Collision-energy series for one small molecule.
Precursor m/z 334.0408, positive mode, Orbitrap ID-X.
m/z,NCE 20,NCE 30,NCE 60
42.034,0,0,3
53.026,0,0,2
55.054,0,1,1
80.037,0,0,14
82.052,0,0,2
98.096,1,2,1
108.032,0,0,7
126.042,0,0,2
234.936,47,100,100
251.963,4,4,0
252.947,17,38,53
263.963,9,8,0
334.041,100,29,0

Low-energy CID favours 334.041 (C11H17IN3O+), whereas high-energy CID favours 234.936 (C5H4IN2O+).
Q: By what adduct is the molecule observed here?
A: [M+H]+
Q: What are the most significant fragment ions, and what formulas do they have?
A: 234.936 C5H4IN2O+; 80.037 C4H4N2+
Q: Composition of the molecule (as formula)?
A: C11H16IN3O
Q: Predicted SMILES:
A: CC1CCCCN1C(=O)c1nn(C)cc1I
